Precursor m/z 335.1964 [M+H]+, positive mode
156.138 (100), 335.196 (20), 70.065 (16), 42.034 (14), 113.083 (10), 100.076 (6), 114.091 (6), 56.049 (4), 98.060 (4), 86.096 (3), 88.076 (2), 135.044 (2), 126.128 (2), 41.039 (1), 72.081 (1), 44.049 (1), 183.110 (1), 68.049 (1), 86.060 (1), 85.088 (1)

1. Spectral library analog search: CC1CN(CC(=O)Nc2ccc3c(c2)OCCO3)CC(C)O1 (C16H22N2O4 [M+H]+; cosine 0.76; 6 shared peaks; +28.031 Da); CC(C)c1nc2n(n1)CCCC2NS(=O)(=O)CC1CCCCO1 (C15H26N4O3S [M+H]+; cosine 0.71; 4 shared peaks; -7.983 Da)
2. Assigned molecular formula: C18H26N2O4
3. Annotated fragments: 156.138 C9H18NO+; 70.065 C4H8N+; 42.034 C2H4N+
4. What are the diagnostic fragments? 100.076 = methylene-morpholinium
5. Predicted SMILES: CC(C)C1CN(C(C)C(=O)NCc2ccc(C(=O)O)cc2)CCO1
6. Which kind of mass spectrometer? Orbitrap ID-X, MSn scans merged into one pseudo-MS2
7. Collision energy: stepped or merged NCE 20/30/40/60
